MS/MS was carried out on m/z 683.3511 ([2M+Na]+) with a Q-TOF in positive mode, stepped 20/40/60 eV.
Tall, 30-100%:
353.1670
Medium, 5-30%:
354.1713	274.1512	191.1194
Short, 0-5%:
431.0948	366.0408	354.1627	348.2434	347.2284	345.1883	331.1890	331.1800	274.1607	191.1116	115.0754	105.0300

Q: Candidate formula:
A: C16H22N6O2
Q: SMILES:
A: CC1CN(c2ccc(CNC(=O)NCc3cc[nH]n3)cn2)CCO1
Q: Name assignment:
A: 1-{[6-(2-methylmorpholin-4-yl)pyridin-3-yl]methyl}-3-[(1H-pyrazol-3-yl)methyl]urea
